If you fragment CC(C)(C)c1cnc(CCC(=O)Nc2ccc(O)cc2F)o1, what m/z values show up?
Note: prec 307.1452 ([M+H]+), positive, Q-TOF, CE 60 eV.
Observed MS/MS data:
mass/charge	Relative intensity	ion
77.0397	0.49
79.0552	1.00
81.0709	0.67
96.0814	0.30	C6H10N+
98.0971	0.99	C6H12N+
134.0970	0.37
138.0357	0.34	C7H5FNO+
164.0512	0.64	C9H7FNO+
Collision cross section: 179.3
